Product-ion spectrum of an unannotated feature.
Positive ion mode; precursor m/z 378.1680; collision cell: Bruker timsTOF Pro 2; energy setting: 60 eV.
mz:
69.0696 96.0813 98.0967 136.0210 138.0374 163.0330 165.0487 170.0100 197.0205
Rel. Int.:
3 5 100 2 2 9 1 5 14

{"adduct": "[M+H]+", "neutral_mass": "377.1596", "precursor_ion": "C19H28N3OS2+", "fragments": "197.0205 C8H9N2S2+; 163.0330 C8H7N2S+; 98.0967 C6H12N+; 96.0813 C6H10N+", "formula": "C19H27N3OS2", "rdbe": "8", "groups": "amide, thioether, piperidine, thiophene, pyrimidine", "smiles": "N1(C(=O)C(C)(C)C)CCC(CSc2ncnc3sc(C)c(C)c23)CC1", "name": "1-{4-[({5,6-dimethylthieno[2,3-d]pyrimidin-4-yl}sulfanyl)methyl]piperidin-1-yl}-2,2-dimethylpropan-1-one"}
